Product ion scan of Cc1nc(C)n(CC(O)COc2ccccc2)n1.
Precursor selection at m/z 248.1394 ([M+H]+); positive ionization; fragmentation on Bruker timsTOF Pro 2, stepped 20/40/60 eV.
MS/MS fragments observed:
- INTENSE (30-100%): 98.0718,248.1398
- MODERATE (5-30%): 77.0394,105.0704,110.0718,154.0978
- FAINT (0-5%): 79.0550,95.0497,107.0497,133.0650,138.1031
Ion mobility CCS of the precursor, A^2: 159.5
